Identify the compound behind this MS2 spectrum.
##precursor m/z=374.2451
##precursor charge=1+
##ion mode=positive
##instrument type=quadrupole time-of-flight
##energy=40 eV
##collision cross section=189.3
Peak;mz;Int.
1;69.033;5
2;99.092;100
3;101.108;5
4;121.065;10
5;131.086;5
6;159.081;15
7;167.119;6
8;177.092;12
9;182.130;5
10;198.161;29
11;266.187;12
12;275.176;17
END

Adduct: [M+H]+
Neutral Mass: 373.2365
Formula: C21H31N3O3
Groups: amide; tertiary amine; benzene ring; piperazine; pyrrolidine
Smiles: Cc1ccc(OCCCC(=O)N2CCN(CC(=O)N3CCCC3)CC2)cc1
